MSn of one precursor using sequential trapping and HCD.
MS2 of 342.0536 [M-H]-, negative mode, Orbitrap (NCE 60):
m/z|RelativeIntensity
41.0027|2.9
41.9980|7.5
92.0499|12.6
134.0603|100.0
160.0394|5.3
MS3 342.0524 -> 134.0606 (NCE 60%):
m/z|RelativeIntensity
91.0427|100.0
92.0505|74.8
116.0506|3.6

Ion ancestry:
C18H13ClNO4- -(C10H5ClO3)-> C8H8NO-
Q: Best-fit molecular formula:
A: C18H14ClNO4
Q: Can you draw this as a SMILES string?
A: CC(=O)c1ccc(NC(=O)C2Cc3ccc(Cl)cc3C(=O)O2)cc1
